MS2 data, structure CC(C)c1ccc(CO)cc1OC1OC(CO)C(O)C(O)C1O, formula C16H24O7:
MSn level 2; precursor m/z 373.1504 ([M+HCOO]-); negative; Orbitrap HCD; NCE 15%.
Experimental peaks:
- Tall [over 30%]: 44.9981 [CHO2-], 165.0921 [C10H13O2-]
- Medium [5 to 30%]: 327.1432, 373.1484
- Short [up to 5%]: 161.0456 [C6H9O5-]
